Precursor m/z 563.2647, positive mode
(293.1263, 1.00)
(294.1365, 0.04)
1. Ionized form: [2M+Na]+
2. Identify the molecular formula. C16H18N2O2
3. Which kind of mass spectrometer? Bruker timsTOF Pro 2
4. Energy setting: 40 eV
5. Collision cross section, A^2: 244.6
